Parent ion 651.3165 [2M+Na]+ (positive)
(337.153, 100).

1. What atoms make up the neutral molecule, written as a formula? C18H22N2O3
2. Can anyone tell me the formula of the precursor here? C36H44N4NaO6+
3. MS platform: Bruker timsTOF Pro 2
4. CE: 20 eV
5. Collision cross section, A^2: 272.7
